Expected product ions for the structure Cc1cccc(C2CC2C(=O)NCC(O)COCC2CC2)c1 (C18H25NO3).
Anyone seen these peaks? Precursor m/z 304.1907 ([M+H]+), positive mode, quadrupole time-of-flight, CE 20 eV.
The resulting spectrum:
High, > 30 %: [159.0808 [C11H11O+], 232.1338 [C14H18NO2+], 250.1441 [C14H20NO3+]]
Mid, 5–30 %: [92.0708 [C3H10NO2+], 131.0858 [C10H11+], 146.1178 [C7H16NO2+], 286.1808 [C18H24NO2+], 304.1914 [C18H26NO3+]]
Low, ≤ 5 %: [141.0701 [C11H9+], 144.0575 [C10H8O+], 171.0807 [C12H11O+]]
